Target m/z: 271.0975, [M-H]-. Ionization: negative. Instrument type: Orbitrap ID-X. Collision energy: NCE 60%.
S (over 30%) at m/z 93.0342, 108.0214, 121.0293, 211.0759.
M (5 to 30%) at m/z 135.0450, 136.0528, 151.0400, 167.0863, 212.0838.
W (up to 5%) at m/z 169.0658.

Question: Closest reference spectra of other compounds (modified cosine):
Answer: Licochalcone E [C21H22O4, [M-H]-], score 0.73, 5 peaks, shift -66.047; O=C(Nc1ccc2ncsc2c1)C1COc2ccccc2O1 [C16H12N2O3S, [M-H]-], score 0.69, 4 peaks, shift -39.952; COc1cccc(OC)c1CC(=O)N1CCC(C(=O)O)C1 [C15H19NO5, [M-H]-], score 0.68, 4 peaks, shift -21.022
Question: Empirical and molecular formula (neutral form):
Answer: C16H16O4
Question: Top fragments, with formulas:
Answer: 212.0838 C14H12O2-; 211.0759 C14H11O2-; 121.0293 C7H5O2-; 108.0214 C6H4O2-; 93.0342 C6H5O-
Question: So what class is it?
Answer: Phenylpropanoids and polyketides / Stilbenes
Question: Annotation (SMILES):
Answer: COc1cc(O)c(C(=O)O)c(CCc2ccccc2)c1
